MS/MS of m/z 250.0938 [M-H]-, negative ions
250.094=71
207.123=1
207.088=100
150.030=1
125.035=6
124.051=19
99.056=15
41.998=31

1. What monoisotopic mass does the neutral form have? 251.1018
2. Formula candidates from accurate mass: C5H13F4N5O2 (+2.1 ppm), C8H15F2N5S (-2.2 ppm), C10H13N5O3 (-3.0 ppm); 6 CHNOPSFCl formulas within 5 ppm
3. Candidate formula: C10H13N5O3
4. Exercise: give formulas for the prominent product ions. 207.088 C9H11N4O2-, 124.051 C5H6N3O-, 41.998 CNO-
5. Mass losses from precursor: CHNO (isocyanic acid) to 207.088
6. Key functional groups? lactam, methoxy, urea, piperazine, pyrimidine
7. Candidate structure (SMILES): COc1nccc(NC(=O)N2CCNC(=O)C2)n1
8. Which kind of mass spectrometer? Orbitrap ID-X
9. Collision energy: NCE 20%
